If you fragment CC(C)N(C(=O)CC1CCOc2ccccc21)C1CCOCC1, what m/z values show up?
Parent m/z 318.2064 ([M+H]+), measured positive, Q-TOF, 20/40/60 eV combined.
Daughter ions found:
DOMINANT [30-100%] | 318.207 / 133.065 / 144.139 / 105.071
INTERMEDIATE [5-30%] | 234.150 / 131.050 / 103.055
MINOR [0-5%] | 79.055
CCS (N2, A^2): 172.7
